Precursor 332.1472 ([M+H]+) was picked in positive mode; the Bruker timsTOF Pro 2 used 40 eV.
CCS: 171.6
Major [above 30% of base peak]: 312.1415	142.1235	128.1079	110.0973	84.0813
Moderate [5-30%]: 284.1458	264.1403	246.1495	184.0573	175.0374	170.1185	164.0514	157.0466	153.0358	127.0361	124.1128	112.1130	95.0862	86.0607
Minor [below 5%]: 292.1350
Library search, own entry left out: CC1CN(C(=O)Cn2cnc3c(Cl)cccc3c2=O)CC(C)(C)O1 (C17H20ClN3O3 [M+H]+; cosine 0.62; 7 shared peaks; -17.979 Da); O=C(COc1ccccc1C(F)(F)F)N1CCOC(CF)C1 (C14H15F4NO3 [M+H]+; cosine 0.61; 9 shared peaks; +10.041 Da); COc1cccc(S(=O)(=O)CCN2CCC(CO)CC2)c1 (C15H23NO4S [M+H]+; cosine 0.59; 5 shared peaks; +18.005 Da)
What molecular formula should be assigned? C16H20F3NO3
Motif-indicating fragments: 84.0813 = tetrahydropyridinium (piperidine type)
Which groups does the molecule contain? amide; alcohol; benzene ring; piperidine; trifluoromethyl
Suggested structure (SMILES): CC1(C)CN(C(=O)COc2ccccc2C(F)(F)F)CCC1O
